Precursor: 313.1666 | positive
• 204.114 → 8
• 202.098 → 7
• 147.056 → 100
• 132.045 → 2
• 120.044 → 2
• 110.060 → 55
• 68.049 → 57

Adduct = [M+H]+
Formula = C17H20N4O2
Fragments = 204.114 C11H14N3O+, 202.098 C11H12N3O+, 147.056 C8H7N2O+, 110.060 C6H8NO+, 68.049 C4H6N+
Smiles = CCN(Cc1nc2ccccc2c(=O)[nH]1)Cc1c(C)noc1C
Instrument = Bruker timsTOF Pro 2
Collision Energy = 40 eV
Ccs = 171.2
